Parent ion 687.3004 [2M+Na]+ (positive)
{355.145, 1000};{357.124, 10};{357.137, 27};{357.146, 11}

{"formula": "C18H24N2O2S", "precursor_ion": "C36H48N4NaO4S2+", "fragments": "355.145 C18H24N2NaO2S+", "instrument": "Bruker timsTOF Pro 2", "collision_energy": "60 eV", "ccs": "258.2"}
